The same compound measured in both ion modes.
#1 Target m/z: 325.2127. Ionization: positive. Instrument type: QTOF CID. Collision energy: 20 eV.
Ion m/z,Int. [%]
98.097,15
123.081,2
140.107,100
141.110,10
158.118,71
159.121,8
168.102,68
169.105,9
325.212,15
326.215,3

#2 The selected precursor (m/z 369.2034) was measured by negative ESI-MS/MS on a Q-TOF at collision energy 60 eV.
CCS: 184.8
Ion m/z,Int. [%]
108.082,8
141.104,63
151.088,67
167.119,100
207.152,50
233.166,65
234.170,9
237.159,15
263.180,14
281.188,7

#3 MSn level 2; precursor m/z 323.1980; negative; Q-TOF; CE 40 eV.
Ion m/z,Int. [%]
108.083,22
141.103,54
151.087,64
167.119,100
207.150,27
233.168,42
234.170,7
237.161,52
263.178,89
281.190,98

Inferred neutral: 324.2054 from 325.2127 as [M+H]+, 324.2052 from 369.2034 as [M+HCOO]-, 324.2053 from 323.1980 as [M-H]-
- Identify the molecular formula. C17H28N2O4
- Assign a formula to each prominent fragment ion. from the [M+HCOO]- precursor, 233.166 C14H21N2O-; 207.152 C12H19N2O-; 167.119 C9H15N2O-; 151.088 C8H11N2O-; 141.104 C7H13N2O-
- In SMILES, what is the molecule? CC(=O)NC1(C(=O)NC2CC(O)C23CCOCC3)CCCCC1
